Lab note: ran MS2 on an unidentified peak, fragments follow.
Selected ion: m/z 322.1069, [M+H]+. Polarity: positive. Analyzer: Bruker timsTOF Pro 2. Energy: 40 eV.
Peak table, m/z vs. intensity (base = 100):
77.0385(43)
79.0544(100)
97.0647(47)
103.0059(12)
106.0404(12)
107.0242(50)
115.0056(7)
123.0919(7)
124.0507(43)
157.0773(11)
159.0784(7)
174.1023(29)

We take [M+H]+, so the intact neutral weighs 322.1069 - 1.0073 = 321.0996 Da.
Accurate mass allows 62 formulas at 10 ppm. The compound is C14H16ClN5O2 (+1.2 ppm, 9 rings plus double bonds).
Key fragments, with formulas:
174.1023 C10H12N3+, loss of C4H5ClN2O2
124.0507 C5H6N3O+, loss of C9H11ClN2O
123.0919 C7H11N2+, loss of C7H6ClN3O2
107.0242 C5H3N2O+, loss of C9H14ClN3O
106.0404 C5H4N3+, loss of C9H13ClN2O2
103.0059 C3H4ClN2+, loss of C11H13N3O2
97.0647 C6H9O+, loss of C8H8ClN5O
79.0544 C6H7+, loss of C8H10ClN5O2
77.0385 C6H5+, loss of C8H12ClN5O2
Identified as O=C(NC1CC(Cn2cc(Cl)cn2)CC1O)c1ccnnc1 (molecular formula C14H16ClN5O2).
